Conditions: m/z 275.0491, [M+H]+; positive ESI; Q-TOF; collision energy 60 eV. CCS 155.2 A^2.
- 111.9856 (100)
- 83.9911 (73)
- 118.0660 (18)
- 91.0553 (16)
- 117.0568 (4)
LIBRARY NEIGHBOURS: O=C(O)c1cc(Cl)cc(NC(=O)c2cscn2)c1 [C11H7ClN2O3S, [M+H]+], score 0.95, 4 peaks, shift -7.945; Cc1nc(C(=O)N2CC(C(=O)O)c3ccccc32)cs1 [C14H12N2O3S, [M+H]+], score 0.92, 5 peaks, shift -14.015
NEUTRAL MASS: 274.0412
FORMULA: C13H10N2O3S
FRAGMENTS: 118.0660 C8H8N+; 111.9856 C4H2NOS+; 91.0553 C7H7+; 83.9911 C3H2NS+
RDBE: 10
SMILES: O=C(O)C1CN(C(=O)c2cscn2)c2ccccc21
NAME: 1-(1,3-thiazole-4-carbonyl)-2,3-dihydro-1H-indole-3-carboxylic acid
